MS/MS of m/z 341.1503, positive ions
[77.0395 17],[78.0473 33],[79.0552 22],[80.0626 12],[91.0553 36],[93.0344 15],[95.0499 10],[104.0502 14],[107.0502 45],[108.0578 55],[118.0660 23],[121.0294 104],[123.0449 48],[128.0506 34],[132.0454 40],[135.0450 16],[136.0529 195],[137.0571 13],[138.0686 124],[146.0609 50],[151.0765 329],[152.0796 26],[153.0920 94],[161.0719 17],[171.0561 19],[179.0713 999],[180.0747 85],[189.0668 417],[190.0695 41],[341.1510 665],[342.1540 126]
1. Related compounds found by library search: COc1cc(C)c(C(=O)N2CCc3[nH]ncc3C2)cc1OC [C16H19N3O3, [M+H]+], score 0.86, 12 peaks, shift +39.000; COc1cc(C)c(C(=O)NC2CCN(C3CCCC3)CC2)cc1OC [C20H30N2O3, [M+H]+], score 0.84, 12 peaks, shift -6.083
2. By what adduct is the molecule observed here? [M+H]+
3. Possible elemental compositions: C19H20N2O4 (+2.1 ppm), C9H21FN8O3S (-3.3 ppm), C11H24N4O6S (+4.0 ppm), C19H21ClN4 (-7.2 ppm), C12H25N2O7P (+9.1 ppm); 61 CHNOPSFCl formulas within 10 ppm
4. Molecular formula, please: C19H20N2O4
5. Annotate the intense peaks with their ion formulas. 189.0668 C10H9N2O2+, 179.0713 C10H11O3+, 151.0765 C9H11O2+, 138.0686 C8H10O2+, 136.0529 C8H8O2+
6. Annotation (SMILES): COc1cc(C)c(C(=O)Nc2ccc3c(c2)C(=O)NCC3)cc1OC
7. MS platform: Bruker timsTOF Pro 2
8. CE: stepped 20/40/60 eV
9. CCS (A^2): 191.0
